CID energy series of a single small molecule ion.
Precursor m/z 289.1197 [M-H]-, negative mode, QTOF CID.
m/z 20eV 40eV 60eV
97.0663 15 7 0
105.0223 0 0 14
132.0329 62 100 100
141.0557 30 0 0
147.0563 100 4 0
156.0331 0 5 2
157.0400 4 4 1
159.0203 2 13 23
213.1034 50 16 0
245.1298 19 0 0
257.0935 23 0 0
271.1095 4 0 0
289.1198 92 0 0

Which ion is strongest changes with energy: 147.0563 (C8H7N2O-) at the low end, 132.0329 (C7H4N2O-) at the high end.
Which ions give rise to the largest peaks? 257.0935 C14H13N2O3-; 245.1298 C14H17N2O2-; 213.1034 C13H13N2O-; 159.0203 C8H3N2O2-; 147.0563 C8H7N2O-; 141.0557 C7H9O3-; 132.0329 C7H4N2O-; 105.0223 C6H3NO-
What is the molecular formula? C15H18N2O4
Exam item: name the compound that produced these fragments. 4-[(5-cyano-2-methoxyphenyl)carbamoyl]-3,3-dimethylbutanoic acid
SMILES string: COc1ccc(C#N)cc1NC(=O)CC(C)(C)CC(=O)O
